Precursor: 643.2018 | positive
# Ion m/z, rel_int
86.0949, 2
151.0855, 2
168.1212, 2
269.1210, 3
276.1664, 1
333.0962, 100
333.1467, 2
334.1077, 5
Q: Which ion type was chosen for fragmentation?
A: [2M+Na]+
Q: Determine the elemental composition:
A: C16H14N4O3
Q: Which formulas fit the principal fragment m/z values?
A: 333.0962 C16H14N4NaO3+
Q: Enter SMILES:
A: c1(C(CNC(=O)c2ccc3[nH]nnc3c2)C(=O)O)ccccc1
Q: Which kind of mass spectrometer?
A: Bruker timsTOF Pro 2
Q: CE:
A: 20/40/60 eV combined
Q: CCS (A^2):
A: 248.7
